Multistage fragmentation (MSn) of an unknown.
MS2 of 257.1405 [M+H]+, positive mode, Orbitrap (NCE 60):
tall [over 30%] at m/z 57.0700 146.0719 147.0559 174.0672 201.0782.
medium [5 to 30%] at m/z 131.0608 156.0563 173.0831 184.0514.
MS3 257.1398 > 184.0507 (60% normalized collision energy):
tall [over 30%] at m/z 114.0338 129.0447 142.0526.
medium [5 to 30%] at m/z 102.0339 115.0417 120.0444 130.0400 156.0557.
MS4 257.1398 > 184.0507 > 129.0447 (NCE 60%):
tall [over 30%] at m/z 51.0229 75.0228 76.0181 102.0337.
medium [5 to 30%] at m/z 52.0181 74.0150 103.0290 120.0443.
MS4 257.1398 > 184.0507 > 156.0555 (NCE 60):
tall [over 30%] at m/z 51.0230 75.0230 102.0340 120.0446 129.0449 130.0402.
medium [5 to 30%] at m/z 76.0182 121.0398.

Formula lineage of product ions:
C14H17N4O+ -(C4H11N)-> C10H6N3O+ -(C2HNO)-> C8H5N2+
C14H17N4O+ -(C4H11N)-> C10H6N3O+ -(CO)-> C9H6N3+
formula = C14H16N4O
smiles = n1(C(C)(C)C)cc(-c2cccc3[nH]c(=O)[nH]c23)cn1
name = 4-(1-tert-butyl-1H-pyrazol-4-yl)-2,3-dihydro-1H-1,3-benzodiazol-2-one
